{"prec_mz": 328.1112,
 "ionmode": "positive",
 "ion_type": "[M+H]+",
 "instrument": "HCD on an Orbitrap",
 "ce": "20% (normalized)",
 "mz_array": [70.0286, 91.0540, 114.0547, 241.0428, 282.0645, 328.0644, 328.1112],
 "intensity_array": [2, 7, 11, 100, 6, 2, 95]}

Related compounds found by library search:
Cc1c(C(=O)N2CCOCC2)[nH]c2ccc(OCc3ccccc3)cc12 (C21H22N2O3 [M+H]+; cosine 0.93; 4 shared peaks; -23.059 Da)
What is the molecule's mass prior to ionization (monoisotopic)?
327.1041
Which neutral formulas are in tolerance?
C17H17N3O2S (-0.7 ppm), C11H16F3N3O5 (-0.9 ppm), C12H20F3N3S2 (-3.5 ppm); 29 CHNOPSFCl formulas within 5 ppm
What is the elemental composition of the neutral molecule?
C17H17N3O2S
Major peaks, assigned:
241.0428 C13H9N2OS+; 114.0547 C5H8NO2+
Can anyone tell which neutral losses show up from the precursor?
C4H9NO (morpholine) to 241.0428
What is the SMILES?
Cc1nn(-c2ccccc2)c2sc(C(=O)N3CCOCC3)cc12
